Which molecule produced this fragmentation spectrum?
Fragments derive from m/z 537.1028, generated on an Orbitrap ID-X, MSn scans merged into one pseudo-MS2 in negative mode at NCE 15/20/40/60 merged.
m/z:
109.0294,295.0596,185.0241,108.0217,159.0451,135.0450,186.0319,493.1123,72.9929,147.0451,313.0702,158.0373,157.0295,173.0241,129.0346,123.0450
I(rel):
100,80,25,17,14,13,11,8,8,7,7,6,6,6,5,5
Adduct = [M-H]-
Formula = C27H22O12
Class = Phenylpropanoids and polyketides / 2-arylbenzofuran flavonoids
Smiles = O=C(O)C=Cc1ccc(O)c2c1C(C(=O)OC(Cc1ccc(O)c(O)c1)C(=O)O)C(c1ccc(O)c(O)c1)O2
